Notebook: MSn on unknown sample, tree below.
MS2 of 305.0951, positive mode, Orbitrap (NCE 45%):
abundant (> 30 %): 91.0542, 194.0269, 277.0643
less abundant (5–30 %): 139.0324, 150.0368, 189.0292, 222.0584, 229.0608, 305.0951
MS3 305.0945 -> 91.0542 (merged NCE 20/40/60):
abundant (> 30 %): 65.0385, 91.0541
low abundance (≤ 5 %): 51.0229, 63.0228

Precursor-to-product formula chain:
C15H17N2O3S+ -(C8H10N2O3S)-> C7H7+
{"adduct": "[M+H]+", "formula": "C15H16N2O3S", "smiles": "Cc1ccnc(NC(=O)CS(=O)(=O)Cc2ccccc2)c1"}
